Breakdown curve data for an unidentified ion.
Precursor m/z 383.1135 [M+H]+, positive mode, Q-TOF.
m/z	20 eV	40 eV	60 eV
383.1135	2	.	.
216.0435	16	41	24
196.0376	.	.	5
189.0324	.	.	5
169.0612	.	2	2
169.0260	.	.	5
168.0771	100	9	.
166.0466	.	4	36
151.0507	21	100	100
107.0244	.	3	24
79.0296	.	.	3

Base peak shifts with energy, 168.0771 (C7H10N3O2+) first, then 151.0507 (C7H7N2O2+) at the top of the ramp.
Formula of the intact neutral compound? C17H14F4N4O2. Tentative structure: c1ccc2[nH]cc(C(NC(=O)c3cn4c(n3)COCC4)C(F)(F)F)c2c1F.
